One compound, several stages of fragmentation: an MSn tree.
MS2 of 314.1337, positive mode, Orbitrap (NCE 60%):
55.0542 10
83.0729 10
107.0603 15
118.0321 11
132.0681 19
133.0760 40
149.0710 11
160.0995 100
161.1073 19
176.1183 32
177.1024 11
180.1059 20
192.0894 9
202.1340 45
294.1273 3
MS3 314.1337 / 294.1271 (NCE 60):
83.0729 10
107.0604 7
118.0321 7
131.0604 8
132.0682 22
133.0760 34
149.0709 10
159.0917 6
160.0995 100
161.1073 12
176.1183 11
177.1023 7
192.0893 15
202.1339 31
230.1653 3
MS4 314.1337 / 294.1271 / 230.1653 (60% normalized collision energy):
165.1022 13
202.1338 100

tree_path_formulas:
C14H21FN3O2S+, minus FH gives C14H20N3O2S+
Which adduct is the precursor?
[M+H]+
Molecular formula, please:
C14H20FN3O2S
What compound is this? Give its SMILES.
n1ccc(S(=O)(=O)N2CCCC2)cc1N1CCCC(F)C1
